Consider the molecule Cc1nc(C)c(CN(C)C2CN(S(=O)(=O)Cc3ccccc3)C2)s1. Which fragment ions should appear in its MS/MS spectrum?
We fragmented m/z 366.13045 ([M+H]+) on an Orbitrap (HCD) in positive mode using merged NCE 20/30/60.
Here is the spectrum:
44.97919 <3> | 85.01025 <20> | 91.05385 <7> | 114.03683 <4> | 126.03687 <100> | 241.10072 <5>
